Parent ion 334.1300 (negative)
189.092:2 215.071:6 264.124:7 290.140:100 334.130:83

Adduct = [M-H]-
Candidate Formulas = C17H21NO6 (+1.2 ppm), C21H21NOS (+8.6 ppm), C12H19F2N5O4 (-9.7 ppm); 50 CHNOPSFCl formulas within 10 ppm
Formula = C17H21NO6
Fragments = 290.140 C16H20NO4-, 264.124 C14H18NO4-, 215.071 C13H11O3-
Neutral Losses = CO2 (carbon dioxide) to 290.140
Smiles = COCCN1C(=O)CCC(C(=O)O)C1c1cccc2c1OCCO2
Name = 2-(2,3-dihydro-1,4-benzodioxin-5-yl)-1-(2-methoxyethyl)-6-oxopiperidine-3-carboxylic acid
Instrument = Bruker timsTOF Pro 2
Collision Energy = 20 eV
Ccs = 181.7
